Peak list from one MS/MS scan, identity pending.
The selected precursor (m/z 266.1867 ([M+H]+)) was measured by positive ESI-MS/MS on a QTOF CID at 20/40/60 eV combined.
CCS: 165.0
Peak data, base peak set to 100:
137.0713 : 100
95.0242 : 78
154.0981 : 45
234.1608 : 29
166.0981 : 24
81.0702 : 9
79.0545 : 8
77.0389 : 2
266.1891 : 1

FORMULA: C14H23N3O2
GROUPS: amide; methoxy; pyrazole
SMILES: COC1(CCNC(=O)c2ccn(C(C)C)n2)CCC1
